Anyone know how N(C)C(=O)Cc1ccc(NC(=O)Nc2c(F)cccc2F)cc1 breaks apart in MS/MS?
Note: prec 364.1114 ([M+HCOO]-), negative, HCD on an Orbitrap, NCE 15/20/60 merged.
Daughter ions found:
106.065 | 54 "C7H8N-"
122.060 | 50 "C7H8NO-"
128.031 | 408 "C6H4F2N-"
132.045 | 268 "C8H6NO-"
133.052 | 20 "C8H7NO-"
163.087 | 1000 "C9H11N2O-"
189.066 | 535 "C10H9N2O2-"
318.105 | 803 "C16H14F2N3O2-"
